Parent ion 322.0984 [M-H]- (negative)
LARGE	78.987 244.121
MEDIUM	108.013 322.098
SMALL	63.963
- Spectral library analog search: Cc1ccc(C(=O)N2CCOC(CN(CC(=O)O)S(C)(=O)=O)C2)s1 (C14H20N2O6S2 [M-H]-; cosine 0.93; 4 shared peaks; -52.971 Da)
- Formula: C13H17N5O3S
- Report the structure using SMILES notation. CN(CC(=O)NCc1ccnc(-n2cccn2)c1)S(C)(=O)=O
- Instrument: Bruker timsTOF Pro 2
- Energy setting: 20 eV
- Collision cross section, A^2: 177.3
